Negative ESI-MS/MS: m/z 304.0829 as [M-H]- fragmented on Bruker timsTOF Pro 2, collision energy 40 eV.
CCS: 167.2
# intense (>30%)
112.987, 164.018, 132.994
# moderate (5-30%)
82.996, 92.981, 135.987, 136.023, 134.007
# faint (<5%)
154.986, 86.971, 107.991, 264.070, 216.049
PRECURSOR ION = C13H16F2NO3S-
FRAGMENTS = 135.987 C6H2NOS-; 134.007 C7H4NS-; 107.991 C5H2NS-; 92.981 C5HS-; 82.996 C4H3S-
FORMULA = C13H17F2NO3S
SMILES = O=C(NCCC1(O)CCOCC1)c1ccsc1C(F)F
